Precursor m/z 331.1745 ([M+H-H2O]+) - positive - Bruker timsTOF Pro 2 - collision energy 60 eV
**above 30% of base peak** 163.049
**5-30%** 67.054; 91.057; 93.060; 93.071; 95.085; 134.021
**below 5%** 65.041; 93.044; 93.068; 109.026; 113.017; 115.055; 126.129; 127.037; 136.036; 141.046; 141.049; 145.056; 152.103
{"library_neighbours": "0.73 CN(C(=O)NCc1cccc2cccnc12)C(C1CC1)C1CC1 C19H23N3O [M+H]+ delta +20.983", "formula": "C15H23F3N4O2", "precursor_ion": "C15H22F3N4O+", "fragments": "163.049 C6H6F3N2+; 95.085 C7H11+; 67.054 C5H7+", "smiles": "CN(CC1CCCCC1O)C(=O)NCc1cn(C)nc1C(F)(F)F"}
